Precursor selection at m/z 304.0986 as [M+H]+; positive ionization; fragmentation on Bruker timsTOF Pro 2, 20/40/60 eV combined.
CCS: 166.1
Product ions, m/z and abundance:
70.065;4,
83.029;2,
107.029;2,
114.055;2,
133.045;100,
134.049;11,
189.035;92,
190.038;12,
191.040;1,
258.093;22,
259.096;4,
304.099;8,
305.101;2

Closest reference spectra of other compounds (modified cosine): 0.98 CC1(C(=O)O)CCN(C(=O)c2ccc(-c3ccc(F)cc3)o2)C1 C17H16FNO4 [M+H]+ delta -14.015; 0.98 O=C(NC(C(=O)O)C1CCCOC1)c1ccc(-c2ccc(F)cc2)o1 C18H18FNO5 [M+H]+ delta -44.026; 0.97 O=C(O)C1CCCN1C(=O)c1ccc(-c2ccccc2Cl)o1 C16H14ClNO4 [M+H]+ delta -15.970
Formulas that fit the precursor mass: C10H20Cl2FN3O2 (-1.1 ppm), C16H14FNO4 (+2.1 ppm), C9H17N7OS2 (-7.5 ppm); 51 CHNOPSFCl formulas within 10 ppm
Deduce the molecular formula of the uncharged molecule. C16H14FNO4
Which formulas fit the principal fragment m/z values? 258.093 C15H13FNO2+, 189.035 C11H6FO2+, 133.045 C9H6F+
Translate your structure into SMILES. O=C(O)C1CCCN1C(=O)c1ccc(-c2ccccc2F)o1
